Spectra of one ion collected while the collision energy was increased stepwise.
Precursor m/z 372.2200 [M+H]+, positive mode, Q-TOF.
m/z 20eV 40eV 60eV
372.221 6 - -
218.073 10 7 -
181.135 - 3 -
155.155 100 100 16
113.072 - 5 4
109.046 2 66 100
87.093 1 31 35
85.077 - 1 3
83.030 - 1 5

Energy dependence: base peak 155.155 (C9H19N2+) at low CE -> 109.046 (C7H6F+) at high CE.
Base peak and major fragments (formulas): 218.073 C11H9FN3O+, 155.155 C9H19N2+, 109.046 C7H6F+, 87.093 C4H11N2+. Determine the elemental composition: C20H26FN5O. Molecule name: 4-cyclopentyl-N-{1-[(2-fluorophenyl)methyl]-1H-pyrazol-5-yl}piperazine-1-carboxamide. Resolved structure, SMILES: O=C(Nc1ccnn1Cc1ccccc1F)N1CCN(C2CCCC2)CC1.
